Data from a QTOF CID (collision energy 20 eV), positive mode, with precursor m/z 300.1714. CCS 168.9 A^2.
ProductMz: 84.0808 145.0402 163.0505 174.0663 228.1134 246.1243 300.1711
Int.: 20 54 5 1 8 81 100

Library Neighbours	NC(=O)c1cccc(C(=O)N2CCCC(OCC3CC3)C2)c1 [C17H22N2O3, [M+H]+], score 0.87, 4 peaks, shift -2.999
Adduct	[M+H]+
Candidate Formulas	C17H21N3O2 (+2.5 ppm), C13H27ClFNO3 (-7.4 ppm), C10H18FN9O (+7.7 ppm), C10H26FN5S2 (+9.2 ppm); 22 CHNOPSFCl formulas within 10 ppm
Formula	C17H21N3O2
Precursor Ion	C17H22N3O2+
Fragments	246.1243 C13H16N3O2+; 228.1134 C13H14N3O+; 145.0402 C8H5N2O+; 84.0808 C5H10N+
Groups	amide; benzene ring; piperidine; imidazole
Smiles	O=C(c1cccc2[nH]cnc12)N1CCCC(OCC2CC2)C1
